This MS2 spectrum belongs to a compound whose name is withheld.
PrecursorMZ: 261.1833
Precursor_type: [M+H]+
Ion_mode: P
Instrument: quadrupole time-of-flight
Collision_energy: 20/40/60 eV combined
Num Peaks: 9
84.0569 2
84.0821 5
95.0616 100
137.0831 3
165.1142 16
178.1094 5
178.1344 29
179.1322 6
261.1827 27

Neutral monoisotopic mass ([M+H]+): 261.1833 - 1.0073 = 260.1760 Da
Formula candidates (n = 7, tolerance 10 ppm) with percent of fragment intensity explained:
C10H21FN6O -0.2 ppm, 68%
C13H20N6 +4.1 ppm, 97%
C17H24O2 -6.2 ppm, 19%
C10H24N6S -8.8 ppm, 68%
Chosen: C13H20N6. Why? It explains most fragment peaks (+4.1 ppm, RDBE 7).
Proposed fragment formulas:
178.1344 C10H16N3+, loss of C3H5N3
165.1142 C8H13N4+, loss of C5H8N2
137.0831 C6H9N4+, loss of C7H12N2
95.0616 C5H7N2+, loss of C8H14N4
84.0821 C5H10N+, loss of C8H11N5; tetrahydropyridinium (piperidine type)
Possible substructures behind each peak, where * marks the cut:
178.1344 *C1CCCCN1Cc1ccnn1C
165.1142 *N1CCCCC1c1n[nH]c(C)n1
95.0616 *Cc1ccnn1C
84.0821 *C1CCCCN1*
ID: C1CCCN(Cc2ccnn2C)C1c1n[nH]c(C)n1  FORMULA: C13H20N6
